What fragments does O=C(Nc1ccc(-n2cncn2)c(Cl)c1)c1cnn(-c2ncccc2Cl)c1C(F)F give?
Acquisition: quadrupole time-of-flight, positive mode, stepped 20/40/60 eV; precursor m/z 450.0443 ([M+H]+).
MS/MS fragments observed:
(111.996,14),(178.018,7),(179.005,13),(208.008,6),(221.023,5) (C9H6ClN4O+),(236.004,10),(256.009,6),(355.026,9),(383.023,17) (C17H9Cl2N6O+),(410.033,28) (C18H10Cl2N7O+),(430.040,24) (C18H11Cl2FN7O+),(450.046,100) (C18H12Cl2F2N7O+)
Ion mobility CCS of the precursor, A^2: 210.9
